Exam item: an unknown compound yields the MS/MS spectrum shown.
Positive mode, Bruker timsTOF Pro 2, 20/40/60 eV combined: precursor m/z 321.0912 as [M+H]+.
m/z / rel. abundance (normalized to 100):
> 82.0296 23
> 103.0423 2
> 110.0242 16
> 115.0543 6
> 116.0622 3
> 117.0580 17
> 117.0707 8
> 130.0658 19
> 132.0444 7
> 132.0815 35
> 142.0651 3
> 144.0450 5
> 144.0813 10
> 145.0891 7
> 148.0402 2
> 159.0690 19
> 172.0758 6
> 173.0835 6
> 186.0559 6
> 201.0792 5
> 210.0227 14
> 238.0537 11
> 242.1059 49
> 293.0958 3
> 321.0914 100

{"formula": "C15H16N2O4S", "smiles": "C(=O)(c1cc(C)no1)N1CCCc2cc(S(C)(=O)=O)ccc21"}
